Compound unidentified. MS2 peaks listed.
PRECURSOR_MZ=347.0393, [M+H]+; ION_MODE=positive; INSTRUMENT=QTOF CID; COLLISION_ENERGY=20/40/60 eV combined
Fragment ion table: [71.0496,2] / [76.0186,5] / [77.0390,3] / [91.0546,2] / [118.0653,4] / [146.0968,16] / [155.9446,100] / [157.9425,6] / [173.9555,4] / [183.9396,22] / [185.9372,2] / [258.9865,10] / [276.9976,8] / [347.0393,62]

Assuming [M+H]+, subtracting the adduct gives 347.0393 - 1.0073 = 346.0320 Da for the neutral.
The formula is C16H15BrN2O2 (+1.0 ppm, RDBE 10).
With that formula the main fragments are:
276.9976 C12H10BrN2O+, loss of C4H6O
258.9865 C12H8BrN2+, loss of C4H8O2
183.9396 C6H3BrNO+, loss of C10H13NO
155.9446 C5H3BrN+, loss of C11H13NO2
146.0968 C10H12N+, loss of C6H4BrNO2
118.0653 C8H8N+, loss of C8H8BrNO2
76.0186 C5H2N+, loss of C11H14BrNO2
Possible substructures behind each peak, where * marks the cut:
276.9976 *N(C(=O)c1ccc(Br)cn1)c1ccccc1
183.9396 *C(=O)c1ccc(Br)cn1
155.9446 *c1ccc(Br)cn1
76.0186 *c1ccc(*)nc1
Record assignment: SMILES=c1(C(=O)N(c2ccccc2)C2CCOC2)ccc(Br)cn1; formula=C16H15BrN2O2
